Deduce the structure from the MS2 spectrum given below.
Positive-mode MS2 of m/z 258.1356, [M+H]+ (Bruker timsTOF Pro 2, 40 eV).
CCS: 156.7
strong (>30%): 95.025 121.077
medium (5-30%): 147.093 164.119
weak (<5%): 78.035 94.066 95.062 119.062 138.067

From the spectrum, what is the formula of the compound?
C13H15N5O
Annotated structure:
O=C(c1cn[nH]c1)N1CCN(c2ccccn2)CC1
